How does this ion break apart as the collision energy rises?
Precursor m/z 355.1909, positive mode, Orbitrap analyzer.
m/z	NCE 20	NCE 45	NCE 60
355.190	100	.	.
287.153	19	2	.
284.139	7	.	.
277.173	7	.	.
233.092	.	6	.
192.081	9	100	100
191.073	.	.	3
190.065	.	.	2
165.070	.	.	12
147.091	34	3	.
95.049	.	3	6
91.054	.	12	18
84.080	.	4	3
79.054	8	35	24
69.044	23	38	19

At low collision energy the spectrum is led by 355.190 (C23H23N4+); at high energy, 192.081 (C14H10N+) takes over.
In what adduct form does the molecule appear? [M+H-H2O]+. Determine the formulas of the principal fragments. 287.153 C20H19N2+, 192.081 C14H10N+, 165.070 C13H9+, 147.091 C9H11N2+, 91.054 C7H7+, 79.054 C6H7+, 69.044 C3H5N2+. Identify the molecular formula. C23H24N4O. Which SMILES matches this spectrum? N#Cc1ccccc1-c1ccc(CNC2CC(Cn3cccn3)CC2O)cc1.
